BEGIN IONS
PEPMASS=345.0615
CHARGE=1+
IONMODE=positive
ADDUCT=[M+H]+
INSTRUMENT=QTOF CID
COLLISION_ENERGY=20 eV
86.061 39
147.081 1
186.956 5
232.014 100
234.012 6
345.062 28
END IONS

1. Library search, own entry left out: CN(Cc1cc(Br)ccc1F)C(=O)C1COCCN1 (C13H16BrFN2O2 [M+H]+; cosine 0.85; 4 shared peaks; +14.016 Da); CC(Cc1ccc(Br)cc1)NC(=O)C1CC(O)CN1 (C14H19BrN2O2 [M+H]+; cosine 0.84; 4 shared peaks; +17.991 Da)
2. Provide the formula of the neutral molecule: C14H18BrFN2O2
3. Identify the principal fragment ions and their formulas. 232.014 C9H12BrFN+; 186.956 C7H5BrF+; 86.061 C4H8NO+
4. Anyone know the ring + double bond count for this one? 6
5. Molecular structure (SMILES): CCN(Cc1cc(Br)ccc1F)C(=O)C1COCCN1
